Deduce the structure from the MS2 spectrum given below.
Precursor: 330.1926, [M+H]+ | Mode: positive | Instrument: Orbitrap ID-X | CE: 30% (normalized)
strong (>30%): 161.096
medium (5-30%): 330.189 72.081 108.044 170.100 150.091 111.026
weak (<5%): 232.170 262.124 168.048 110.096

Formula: C17H23N5O2
Groups: imide; urea; piperidine; pyrimidine
Smiles: CCc1cnc(N2CCC(N3CC(=O)N(C4CC4)C3=O)CC2)nc1
